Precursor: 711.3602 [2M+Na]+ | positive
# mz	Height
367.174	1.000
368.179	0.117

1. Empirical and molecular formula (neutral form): C18H24N4O3
2. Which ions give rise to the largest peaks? 367.174 C18H24N4NaO3+
3. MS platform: Bruker timsTOF Pro 2
4. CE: 20 eV
5. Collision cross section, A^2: 267.5
